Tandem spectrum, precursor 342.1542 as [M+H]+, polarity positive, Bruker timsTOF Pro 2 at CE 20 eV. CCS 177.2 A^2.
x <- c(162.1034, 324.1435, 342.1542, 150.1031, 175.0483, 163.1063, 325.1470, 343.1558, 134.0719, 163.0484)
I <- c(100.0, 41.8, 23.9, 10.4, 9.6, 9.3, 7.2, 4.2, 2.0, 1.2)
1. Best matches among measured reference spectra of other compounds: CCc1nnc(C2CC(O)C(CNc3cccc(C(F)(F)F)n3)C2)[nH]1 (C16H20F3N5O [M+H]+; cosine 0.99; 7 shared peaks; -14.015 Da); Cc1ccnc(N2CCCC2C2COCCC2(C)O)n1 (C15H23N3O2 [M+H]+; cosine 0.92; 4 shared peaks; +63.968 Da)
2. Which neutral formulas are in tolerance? C15H18F3N5O (+1.7 ppm), C17H24FNO3S (+2.4 ppm), C14H23ClF3N3O (-3.7 ppm), C12H27N3O4S2 (+7.7 ppm), C17H21F2NO4 (+9.0 ppm); 43 CHNOPSFCl formulas within 10 ppm
3. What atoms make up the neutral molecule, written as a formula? C15H18F3N5O
4. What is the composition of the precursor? C15H19F3N5O+
5. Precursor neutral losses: H2O (water) to 324.1435
6. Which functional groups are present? alcohol; pyridine; trifluoromethyl
7. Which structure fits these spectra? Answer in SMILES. Cc1nnc(C2CC(O)C(CNc3cccc(C(F)(F)F)n3)C2)[nH]1
